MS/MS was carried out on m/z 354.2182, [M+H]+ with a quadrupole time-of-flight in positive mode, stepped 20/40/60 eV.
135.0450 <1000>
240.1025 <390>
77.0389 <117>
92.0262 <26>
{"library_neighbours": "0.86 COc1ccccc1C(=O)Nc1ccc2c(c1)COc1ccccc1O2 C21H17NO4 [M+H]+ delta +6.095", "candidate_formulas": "C13H29ClFN7O (+0.9 ppm), C21H27N3O2 (+1.7 ppm), C18H31ClF3N (+3.4 ppm), C16H33FNO4P (-6.2 ppm); 33 CHNOPSFCl formulas within 10 ppm", "formula": "C21H27N3O2", "precursor_ion": "C21H28N3O2+", "diagnostic_ions": "135.0450 = methylenedioxybenzyl or methoxybenzoyl; 77.0389 = phenyl", "smiles": "CCN1CCN(Cc2ccc(NC(=O)c3ccccc3OC)cc2)CC1", "name": "N-{4-[(4-ethylpiperazin-1-yl)methyl]phenyl}-2-methoxybenzamide"}
